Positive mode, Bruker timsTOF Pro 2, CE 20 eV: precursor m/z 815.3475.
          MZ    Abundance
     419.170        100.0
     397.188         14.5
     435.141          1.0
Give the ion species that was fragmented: [2M+Na]+
Neutral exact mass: 396.1798
Which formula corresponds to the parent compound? C21H24N4O4
Which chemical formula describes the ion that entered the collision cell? C42H48N8NaO8+
Double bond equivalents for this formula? 12
